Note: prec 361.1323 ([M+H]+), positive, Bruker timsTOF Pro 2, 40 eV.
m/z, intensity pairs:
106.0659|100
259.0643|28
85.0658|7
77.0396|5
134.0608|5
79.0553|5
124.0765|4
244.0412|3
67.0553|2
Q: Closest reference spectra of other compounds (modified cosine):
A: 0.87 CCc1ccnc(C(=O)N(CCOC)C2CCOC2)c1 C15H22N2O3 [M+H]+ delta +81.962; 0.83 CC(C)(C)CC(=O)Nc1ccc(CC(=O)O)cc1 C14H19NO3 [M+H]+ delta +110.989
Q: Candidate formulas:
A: C18H13FN8 (+0.8 ppm), C19H21ClN2O3 (+2.6 ppm), C19H21ClF4 (-4.9 ppm), C14H27ClF2N2S2 (-6.1 ppm); 100 CHNOPSFCl formulas within 10 ppm
Q: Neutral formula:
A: C19H21ClN2O3
Q: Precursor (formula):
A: C19H22ClN2O3+
Q: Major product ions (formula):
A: 259.0643 C14H12ClN2O+; 134.0608 C8H8NO+; 106.0659 C7H8N+; 85.0658 C5H9O+; 77.0396 C6H5+
Q: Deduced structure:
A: CCc1ccnc(C(=O)Nc2cc(Cl)ccc2OCC2CCCO2)c1
Q: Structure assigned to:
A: N-{5-chloro-2-[(oxolan-2-yl)methoxy]phenyl}-4-ethylpyridine-2-carboxamide
